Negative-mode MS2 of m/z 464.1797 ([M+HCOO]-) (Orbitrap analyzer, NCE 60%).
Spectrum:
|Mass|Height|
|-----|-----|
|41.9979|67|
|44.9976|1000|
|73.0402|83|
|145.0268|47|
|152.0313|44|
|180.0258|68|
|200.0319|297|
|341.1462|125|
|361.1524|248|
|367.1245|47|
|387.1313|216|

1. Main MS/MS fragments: 387.1313 C21H18F3N2O2-, 73.0402 C2H5N2O-, 41.9979 CNO-
2. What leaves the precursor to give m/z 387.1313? C2H7NO2
3. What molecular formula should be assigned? C22H24F3N3O2
4. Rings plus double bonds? 11
5. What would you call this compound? N-METHYL-3-[3-({[4-(TRIFLUOROMETHYL)PHENYL]METHYL}CARBAMOYL)PHENYL]PIPERIDINE-1-CARBOXAMIDE
6. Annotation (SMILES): C(=O)(NC)N1CCCC(c2cccc(C(=O)NCc3ccc(C(F)(F)F)cc3)c2)C1
